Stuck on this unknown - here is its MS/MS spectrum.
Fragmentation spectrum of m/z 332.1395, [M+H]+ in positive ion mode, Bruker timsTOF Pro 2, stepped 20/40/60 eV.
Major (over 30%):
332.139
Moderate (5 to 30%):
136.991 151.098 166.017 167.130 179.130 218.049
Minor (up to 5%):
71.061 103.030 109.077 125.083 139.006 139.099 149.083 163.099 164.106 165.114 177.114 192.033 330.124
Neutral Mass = 331.1312
Precursor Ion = C15H19ClN7+
Fragments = 179.130 C9H15N4+; 167.130 C8H15N4+; 166.017 C7H5ClN3+
Formula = C15H18ClN7
Rdbe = 10
Groups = aniline nitrogen, nitrile, pyridine, piperidine, aryl chloride
Smiles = CN(C)c1n[nH]c(C2CCN(c3ncc(C#N)cc3Cl)CC2)n1
